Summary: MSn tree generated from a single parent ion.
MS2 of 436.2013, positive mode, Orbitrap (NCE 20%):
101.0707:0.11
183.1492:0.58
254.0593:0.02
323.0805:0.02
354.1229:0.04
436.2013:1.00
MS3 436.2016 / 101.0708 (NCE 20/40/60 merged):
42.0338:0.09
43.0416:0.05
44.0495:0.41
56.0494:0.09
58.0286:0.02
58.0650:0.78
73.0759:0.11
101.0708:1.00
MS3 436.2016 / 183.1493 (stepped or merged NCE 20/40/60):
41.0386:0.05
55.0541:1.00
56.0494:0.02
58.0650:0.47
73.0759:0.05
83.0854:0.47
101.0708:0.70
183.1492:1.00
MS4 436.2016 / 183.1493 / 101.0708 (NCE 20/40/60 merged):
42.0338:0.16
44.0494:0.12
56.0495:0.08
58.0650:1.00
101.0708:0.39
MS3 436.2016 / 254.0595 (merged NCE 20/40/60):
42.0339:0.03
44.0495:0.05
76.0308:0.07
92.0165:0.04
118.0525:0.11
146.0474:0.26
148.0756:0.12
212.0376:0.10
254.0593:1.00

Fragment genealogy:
C20H30N5O4S+, minus C16H21N3O3S gives C4H9N2O+
C20H30N5O4S+, minus C10H11N3O3S gives C10H19N2O+, minus C6H10 gives C4H9N2O+
C20H30N5O4S+, minus C10H18N2O gives C10H12N3O3S+
Q: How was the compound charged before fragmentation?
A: [M+H]+
Q: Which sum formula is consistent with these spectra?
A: C20H29N5O4S
Q: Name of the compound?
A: N-{2-[CYCLOHEXYL(METHYL)AMINO]ETHYL}-5-[4-(DIMETHYLSULFAMOYL)PHENYL]-1,3,4-OXADIAZOLE-2-CARBOXAMIDE
Q: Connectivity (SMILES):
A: CN(CCNC(=O)c1nnc(-c2ccc(S(=O)(=O)N(C)C)cc2)o1)C1CCCCC1
